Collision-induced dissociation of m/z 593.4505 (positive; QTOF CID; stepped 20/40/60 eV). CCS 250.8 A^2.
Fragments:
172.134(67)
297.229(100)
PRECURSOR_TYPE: [2M+H]+. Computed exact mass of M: 296.2212. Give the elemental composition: C15H28N4O2. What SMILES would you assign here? COCC1CN(Cc2nnc(C(C)C)n2C)CC(C)(C)O1. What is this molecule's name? 6-(methoxymethyl)-2,2-dimethyl-4-{[4-methyl-5-(propan-2-yl)-4H-1,2,4-triazol-3-yl]methyl}morpholine.
